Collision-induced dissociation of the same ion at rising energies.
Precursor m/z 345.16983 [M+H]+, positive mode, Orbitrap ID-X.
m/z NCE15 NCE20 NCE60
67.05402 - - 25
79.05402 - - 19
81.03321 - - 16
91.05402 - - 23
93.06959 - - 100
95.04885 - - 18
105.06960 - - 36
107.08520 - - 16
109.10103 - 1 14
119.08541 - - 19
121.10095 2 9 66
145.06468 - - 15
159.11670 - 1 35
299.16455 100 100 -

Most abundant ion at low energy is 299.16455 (C19H23O3+); at high energy it is 93.06959 (C7H9+).
Question: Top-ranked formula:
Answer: C20H24O5
Question: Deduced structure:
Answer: CC1CCC2(C)C3(C)CCC2(OC3=O)C12CC(c1ccoc1)OC2=O
Question: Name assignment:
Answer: Isochiliolide lactone
